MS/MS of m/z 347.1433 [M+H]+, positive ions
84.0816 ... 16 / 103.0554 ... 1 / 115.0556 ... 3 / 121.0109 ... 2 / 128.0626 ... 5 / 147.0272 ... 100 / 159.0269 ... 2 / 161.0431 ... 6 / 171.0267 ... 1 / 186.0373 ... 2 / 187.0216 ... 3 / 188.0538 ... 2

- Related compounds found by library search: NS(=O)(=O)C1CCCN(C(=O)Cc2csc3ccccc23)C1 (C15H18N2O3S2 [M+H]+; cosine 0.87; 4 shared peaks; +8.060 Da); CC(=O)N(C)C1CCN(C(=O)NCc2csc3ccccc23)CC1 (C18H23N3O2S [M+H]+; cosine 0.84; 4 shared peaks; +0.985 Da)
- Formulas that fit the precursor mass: C14H25ClF2O5 (+0.5 ppm), C18H22N2O3S (+2.6 ppm), C14H26Cl2F2N2O (-8.7 ppm), C13H27ClO8 (-9.9 ppm); 79 CHNOPSFCl formulas within 10 ppm
- Give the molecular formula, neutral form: C18H22N2O3S
- Elucidated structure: CN(CC(=O)O)C1CCN(C(=O)Cc2csc3ccccc23)CC1
- Which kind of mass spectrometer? Bruker timsTOF Pro 2
- Energy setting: 60 eV
- Collision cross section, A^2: 175.5
